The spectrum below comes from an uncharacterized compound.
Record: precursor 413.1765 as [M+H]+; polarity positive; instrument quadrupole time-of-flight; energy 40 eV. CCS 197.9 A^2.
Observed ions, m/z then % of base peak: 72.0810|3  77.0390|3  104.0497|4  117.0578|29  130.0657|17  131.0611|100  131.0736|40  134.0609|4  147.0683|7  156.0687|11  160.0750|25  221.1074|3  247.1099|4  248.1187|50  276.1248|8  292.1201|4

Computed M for [M+H]+: 413.1765 - 1.0073 = 412.1692
Formula: C20H24N6O2S, +2.6 ppm, RDBE 12 (one of 142 candidates at 10 ppm).
Sub-formulas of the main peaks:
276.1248 C16H14N5+, loss of C4H11NO2S
131.0736 C9H9N+, loss of C11H16N5O2S
130.0657 C9H8N+, loss of C11H17N5O2S
117.0578 C8H7N+, loss of C12H18N5O2S
Possible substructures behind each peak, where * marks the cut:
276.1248 *c1ccc2c(c1)CCN2Cc1nnnn1-c1ccccc1
131.0736 *CN1CCc2cc(*)ccc21
130.0657 *CN1CCc2cc(*)ccc21
117.0578 *c1ccc2c(c1)CCN2*
Structure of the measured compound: N,N-diethyl-1-[(1-phenyl-1H-1,2,3,4-tetrazol-5-yl)methyl]-2,3-dihydro-1H-indole-5-sulfonamide, C20H24N6O2S, C(C)N(CC)S(=O)(=O)c1ccc2c(c1)CCN2Cc1nnnn1-c1ccccc1.
